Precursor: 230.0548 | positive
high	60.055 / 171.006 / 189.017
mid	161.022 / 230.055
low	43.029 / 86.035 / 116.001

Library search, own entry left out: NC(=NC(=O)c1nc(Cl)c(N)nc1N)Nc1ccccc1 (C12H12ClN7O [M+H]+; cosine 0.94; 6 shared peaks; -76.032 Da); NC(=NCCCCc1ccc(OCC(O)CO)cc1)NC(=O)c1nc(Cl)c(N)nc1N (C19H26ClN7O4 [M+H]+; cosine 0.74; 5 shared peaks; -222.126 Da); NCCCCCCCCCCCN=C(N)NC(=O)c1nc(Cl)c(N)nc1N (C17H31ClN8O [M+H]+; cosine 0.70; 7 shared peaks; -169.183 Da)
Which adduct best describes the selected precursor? [M+H]+
Anyone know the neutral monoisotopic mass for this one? 229.0479
Q: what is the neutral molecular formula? C6H8ClN7O
Assign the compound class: Pyrazines
Translate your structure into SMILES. NC(N)=NC(=O)c1nc(Cl)c(N)nc1N
Which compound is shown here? Amiloride
Which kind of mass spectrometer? Orbitrap ID-X
Which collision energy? 30% (normalized)
